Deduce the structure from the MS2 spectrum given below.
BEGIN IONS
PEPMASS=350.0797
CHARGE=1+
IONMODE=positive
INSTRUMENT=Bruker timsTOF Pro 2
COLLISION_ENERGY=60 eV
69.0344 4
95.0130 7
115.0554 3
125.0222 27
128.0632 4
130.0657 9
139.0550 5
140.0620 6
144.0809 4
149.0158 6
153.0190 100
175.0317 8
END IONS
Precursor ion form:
[M+H]+
List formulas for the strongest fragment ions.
153.0190 C7H5O4+; 130.0657 C9H8N+; 125.0222 C6H5O3+
Proposed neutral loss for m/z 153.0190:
C10H12ClNO
Elemental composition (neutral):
C17H16ClNO5
What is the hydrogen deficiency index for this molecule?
10
Name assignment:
methyl 5-[2-(3-chlorophenyl)morpholine-4-carbonyl]furan-2-carboxylate
Annotation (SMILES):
COC(=O)c1ccc(C(=O)N2CCOC(c3cccc(Cl)c3)C2)o1
